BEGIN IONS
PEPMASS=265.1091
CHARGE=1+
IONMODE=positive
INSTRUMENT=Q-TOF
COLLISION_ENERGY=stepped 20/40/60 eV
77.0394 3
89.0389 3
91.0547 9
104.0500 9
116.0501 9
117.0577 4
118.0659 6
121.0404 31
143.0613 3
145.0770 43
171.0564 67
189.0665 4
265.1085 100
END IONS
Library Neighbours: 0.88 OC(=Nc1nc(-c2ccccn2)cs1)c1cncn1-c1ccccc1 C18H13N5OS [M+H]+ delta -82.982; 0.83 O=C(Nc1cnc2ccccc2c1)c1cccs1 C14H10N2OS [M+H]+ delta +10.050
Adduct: [M+H]+
Neutral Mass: 264.1011
Formula: C15H12N4O
Precursor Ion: C15H13N4O+
Smiles: c1(C(=O)Nc2cccnc2)cn(-c2ccccc2)cn1
